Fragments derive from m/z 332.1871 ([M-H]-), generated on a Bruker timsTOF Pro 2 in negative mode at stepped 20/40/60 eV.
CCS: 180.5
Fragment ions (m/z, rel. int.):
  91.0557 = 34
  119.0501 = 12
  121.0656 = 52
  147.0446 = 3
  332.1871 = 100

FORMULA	C19H27NO4
SMILES	CCOC1CC(NC(=O)Cc2ccccc2CO)C12CCOCC2
